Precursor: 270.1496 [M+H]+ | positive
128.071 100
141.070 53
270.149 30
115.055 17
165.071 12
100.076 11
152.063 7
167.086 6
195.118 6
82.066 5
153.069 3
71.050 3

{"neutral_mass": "269.1416", "formula": "C17H19NO2", "smiles": "O=C(O)CN1CCCC1Cc1ccc2ccccc2c1", "instrument": "Bruker timsTOF Pro 2", "collision_energy": "20/40/60 eV combined", "ccs": "161.2"}
